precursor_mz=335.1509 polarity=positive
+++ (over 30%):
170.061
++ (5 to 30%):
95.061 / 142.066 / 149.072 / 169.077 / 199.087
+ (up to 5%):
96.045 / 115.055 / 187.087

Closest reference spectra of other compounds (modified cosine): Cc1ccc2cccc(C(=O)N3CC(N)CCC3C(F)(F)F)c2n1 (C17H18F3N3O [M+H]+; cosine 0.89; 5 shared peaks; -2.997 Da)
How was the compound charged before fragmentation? [M+H]+
Exact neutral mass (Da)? 334.1430
Top-ranked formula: C19H18N4O2
Which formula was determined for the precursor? C19H19N4O2+
Can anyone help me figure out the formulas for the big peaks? 199.087 C12H11N2O+, 187.087 C11H11N2O+, 170.061 C11H8NO+, 169.077 C11H9N2+, 149.072 C8H9N2O+, 142.066 C10H8N+, 95.061 C5H7N2+
Structure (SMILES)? Cc1ccc2cccc(C(=O)NCCC(=O)Nc3ccncc3)c2n1
Instrument: Bruker timsTOF Pro 2
Which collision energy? 40 eV
CCS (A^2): 184.7
